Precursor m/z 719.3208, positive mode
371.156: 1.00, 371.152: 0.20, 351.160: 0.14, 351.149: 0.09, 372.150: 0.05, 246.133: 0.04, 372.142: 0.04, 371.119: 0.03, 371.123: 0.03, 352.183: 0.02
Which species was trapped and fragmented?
[2M+Na]+
What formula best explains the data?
C19H22F2N2O2
Which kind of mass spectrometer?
Bruker timsTOF Pro 2
Which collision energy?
60 eV
Collision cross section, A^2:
255.4
